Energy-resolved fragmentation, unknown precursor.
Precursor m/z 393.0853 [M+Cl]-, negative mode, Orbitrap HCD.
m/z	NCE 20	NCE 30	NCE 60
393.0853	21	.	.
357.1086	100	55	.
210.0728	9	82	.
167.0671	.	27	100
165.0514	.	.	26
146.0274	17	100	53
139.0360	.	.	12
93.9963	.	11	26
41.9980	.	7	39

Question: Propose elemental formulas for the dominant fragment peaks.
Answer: 357.1086 C16H19F2N2O3S-; 146.0274 C5H8NO2S-; 139.0360 C8H5F2-; 93.9963 CH4NO2S-; 41.9980 CNO-
Question: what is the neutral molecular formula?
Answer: C16H20F2N2O3S
Question: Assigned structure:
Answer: N(C1CC(NC(=O)C2CC2(C)c2ccc(F)c(F)c2)C1)S(C)(=O)=O
